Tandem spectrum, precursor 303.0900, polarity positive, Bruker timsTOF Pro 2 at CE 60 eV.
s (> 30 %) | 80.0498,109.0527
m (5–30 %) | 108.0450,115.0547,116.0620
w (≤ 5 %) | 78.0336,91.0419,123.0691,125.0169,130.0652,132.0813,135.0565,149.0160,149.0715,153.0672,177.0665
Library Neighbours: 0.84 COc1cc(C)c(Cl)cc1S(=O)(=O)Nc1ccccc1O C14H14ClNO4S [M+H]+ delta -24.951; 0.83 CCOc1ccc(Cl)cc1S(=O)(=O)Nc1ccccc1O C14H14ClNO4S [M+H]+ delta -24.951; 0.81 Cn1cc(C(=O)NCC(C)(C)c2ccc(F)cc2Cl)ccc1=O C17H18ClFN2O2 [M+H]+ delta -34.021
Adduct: [M+H]+
Candidate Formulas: C16H15ClN2O2 (+1.7 ppm), C12H8F2N8 (-4.2 ppm), C15H20Cl2O2 (-4.3 ppm), C9H11F5N4O2 (+8.3 ppm); 55 CHNOPSFCl formulas within 10 ppm
Formula: C16H15ClN2O2
Fragments: 116.0620 C9H8+; 115.0547 C9H7+; 108.0450 C6H6NO+; 80.0498 C5H6N+; 78.0336 C5H4N+
Diagnostic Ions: 125.0169 = chlorobenzyl
Smiles: Cn1ccc(C(=O)NC2CC2c2cccc(Cl)c2)cc1=O
